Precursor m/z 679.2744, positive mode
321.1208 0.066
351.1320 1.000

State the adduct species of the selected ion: [2M+Na]+
Write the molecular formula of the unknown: C15H21FN2O5
Rings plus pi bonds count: 6
Instrument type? Bruker timsTOF Pro 2
Energy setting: 20 eV
Collision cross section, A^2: 245.0
